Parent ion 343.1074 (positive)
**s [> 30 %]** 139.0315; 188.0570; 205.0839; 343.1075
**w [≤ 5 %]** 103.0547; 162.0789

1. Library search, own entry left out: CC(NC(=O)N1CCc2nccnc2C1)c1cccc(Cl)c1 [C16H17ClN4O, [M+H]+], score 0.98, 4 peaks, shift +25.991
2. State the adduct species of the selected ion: [M+H]+
3. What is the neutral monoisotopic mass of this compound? 342.0996
4. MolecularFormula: C16H15ClN6O
5. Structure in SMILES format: CC(NC(=O)Nc1cnn(-c2ncccn2)c1)c1ccc(Cl)cc1
6. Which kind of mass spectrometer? Bruker timsTOF Pro 2
7. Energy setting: 20 eV
8. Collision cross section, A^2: 183.1
